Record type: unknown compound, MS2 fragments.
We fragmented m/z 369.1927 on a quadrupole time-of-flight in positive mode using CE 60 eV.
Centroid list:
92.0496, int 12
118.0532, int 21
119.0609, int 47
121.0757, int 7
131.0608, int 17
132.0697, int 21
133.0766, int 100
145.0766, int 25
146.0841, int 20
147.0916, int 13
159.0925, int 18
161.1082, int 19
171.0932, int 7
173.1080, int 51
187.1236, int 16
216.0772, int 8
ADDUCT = [M+H]+
NEUTRAL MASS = 368.1848
FRAGMENTS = 173.1080 C11H13N2+; 133.0766 C8H9N2+; 119.0609 C7H7N2+
FORMULA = C20H24N4O3
RDBE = 11
SMILES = O=C(CNc1ccccc1N1CCC(O)CC1)NC(=O)Nc1ccccc1
